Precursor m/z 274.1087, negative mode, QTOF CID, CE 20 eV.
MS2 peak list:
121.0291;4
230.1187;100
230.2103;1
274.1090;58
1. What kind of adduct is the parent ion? [M-H]-
2. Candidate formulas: C15H17NO4 (+0.8 ppm), C10H20F3NO2S (-2.6 ppm), C10H18ClN5O2 (+3.9 ppm), C16H18FNS (+5.7 ppm); 18 CHNOPSFCl formulas within 10 ppm
3. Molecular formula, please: C15H17NO4
4. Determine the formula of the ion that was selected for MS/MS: C15H16NO4-
5. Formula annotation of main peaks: 230.1187 C14H16NO2-, 121.0291 C7H5O2-
6. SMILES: O=C(O)c1cccc(C(=O)N2CCOC3CCCC32)c1
7. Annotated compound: 3-{octahydrocyclopenta[b][1,4]oxazine-4-carbonyl}benzoic acid
